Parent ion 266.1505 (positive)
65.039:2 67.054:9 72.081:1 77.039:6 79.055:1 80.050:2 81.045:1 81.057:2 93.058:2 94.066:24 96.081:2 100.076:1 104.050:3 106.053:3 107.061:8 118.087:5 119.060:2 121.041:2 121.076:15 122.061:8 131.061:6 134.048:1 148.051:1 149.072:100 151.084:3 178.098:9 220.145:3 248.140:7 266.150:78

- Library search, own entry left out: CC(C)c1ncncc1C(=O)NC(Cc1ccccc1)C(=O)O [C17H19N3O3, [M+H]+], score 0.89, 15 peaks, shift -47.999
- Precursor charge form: [M+H]+
- Monoisotopic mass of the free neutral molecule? 265.1426
- Formula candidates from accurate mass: C13H19N3O3 (+2.2 ppm), C8H20ClN7O (+5.4 ppm), C11H16FN7 (-7.2 ppm), C13H19F4N (-8.1 ppm); 10 CHNOPSFCl formulas within 10 ppm
- From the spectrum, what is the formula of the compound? C13H19N3O3
- What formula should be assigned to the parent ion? C13H20N3O3+
- Determine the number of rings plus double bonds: 6
- Does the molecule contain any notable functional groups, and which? carboxylic acid; amide; pyrimidine
- In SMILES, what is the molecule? C(=O)(O)C(C)(C)CNC(=O)c1cncnc1C(C)C
- Instrument: Bruker timsTOF Pro 2
- Which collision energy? 20/40/60 eV combined
- Collision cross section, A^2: 166.1
